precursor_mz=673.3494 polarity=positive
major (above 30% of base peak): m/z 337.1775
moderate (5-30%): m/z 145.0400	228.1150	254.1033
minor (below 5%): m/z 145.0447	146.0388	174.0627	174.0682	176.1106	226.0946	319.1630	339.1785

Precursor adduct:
[2M+H]+
Chemical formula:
C18H20N6O
Resolved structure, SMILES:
Cc1ccc(NC2CCN(C(=O)c3cn4ccccc4n3)CC2)nn1
What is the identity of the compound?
N-(1-{imidazo[1,2-a]pyridine-2-carbonyl}piperidin-4-yl)-6-methylpyridazin-3-amine
Instrument:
Bruker timsTOF Pro 2
Energy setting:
20/40/60 eV combined
